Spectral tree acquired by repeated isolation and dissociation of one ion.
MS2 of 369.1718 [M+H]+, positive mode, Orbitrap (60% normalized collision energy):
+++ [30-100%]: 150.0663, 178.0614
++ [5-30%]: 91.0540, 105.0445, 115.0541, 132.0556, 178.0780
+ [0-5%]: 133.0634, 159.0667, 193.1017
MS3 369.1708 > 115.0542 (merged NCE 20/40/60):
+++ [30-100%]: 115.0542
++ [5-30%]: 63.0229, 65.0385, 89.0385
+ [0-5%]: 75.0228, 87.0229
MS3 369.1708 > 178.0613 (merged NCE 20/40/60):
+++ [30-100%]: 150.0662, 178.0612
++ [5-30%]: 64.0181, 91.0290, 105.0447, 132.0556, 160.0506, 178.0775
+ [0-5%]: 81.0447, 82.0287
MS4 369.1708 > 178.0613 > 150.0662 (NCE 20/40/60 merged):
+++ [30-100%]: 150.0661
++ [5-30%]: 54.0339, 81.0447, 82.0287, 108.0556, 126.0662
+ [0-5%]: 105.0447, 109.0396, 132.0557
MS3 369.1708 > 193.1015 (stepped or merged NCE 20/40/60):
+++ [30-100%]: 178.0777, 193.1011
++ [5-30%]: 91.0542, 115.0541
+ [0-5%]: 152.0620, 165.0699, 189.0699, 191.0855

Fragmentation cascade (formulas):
C23H21N4O+ -(C14H14N4O)-> C9H7+
C23H21N4O+ -(C8H8N4O)-> C15H13+
Molecular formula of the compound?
C23H20N4O
What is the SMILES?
Cc1nc2nccc(C(=O)N3CCc4ccccc4C3c3ccccc3)c2[nH]1
